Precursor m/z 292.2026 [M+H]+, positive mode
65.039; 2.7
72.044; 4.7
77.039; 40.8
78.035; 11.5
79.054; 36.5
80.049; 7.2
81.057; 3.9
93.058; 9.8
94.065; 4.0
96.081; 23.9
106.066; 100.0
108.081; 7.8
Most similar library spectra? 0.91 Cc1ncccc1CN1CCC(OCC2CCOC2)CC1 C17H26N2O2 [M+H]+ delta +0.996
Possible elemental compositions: C16H25N3O2 (+2.2 ppm), C15H30ClNO2 (-4.1 ppm), C9H22FN9O (+7.5 ppm); 8 CHNOPSFCl formulas within 10 ppm
Give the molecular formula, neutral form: C16H25N3O2
What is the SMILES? O=C(CC1(O)CCCN(Cc2cccnc2C)C1)N(C)C
Instrument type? Bruker timsTOF Pro 2
Which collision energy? 60 eV
CCS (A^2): 167.9
